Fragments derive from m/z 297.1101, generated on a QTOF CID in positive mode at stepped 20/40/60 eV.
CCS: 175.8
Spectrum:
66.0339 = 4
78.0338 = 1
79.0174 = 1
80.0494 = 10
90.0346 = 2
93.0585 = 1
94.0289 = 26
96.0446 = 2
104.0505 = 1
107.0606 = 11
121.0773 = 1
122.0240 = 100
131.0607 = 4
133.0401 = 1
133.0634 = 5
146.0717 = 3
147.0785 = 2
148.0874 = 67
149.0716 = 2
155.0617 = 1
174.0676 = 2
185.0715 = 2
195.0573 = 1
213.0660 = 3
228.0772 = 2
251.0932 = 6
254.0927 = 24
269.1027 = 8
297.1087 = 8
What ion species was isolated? [M+H]+
Mass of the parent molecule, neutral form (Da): 296.1022
Assign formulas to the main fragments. 213.0660 C12H9N2O2+; 122.0240 C6H4NO2+; 94.0289 C5H4NO+; 80.0494 C5H6N+; 66.0339 C4H4N+
If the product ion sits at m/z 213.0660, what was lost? C2H4N4
From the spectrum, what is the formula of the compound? C14H12N6O2
Which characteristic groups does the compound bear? amide, benzene ring, pyridine
Structure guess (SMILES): [nH]1cc(C(=O)Nc2cccc(-n3nnnc3C)c2)ccc1=O
